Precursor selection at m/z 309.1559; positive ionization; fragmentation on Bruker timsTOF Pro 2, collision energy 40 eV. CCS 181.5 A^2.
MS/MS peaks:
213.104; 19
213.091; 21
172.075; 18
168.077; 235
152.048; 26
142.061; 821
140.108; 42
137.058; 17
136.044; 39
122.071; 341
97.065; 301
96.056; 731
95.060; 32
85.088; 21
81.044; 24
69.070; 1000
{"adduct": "[M+H]+", "formula": "C14H20N4O4", "smiles": "CC(NC(=O)C1CCCC1)C(=O)Nc1cnn(CC(=O)O)c1"}
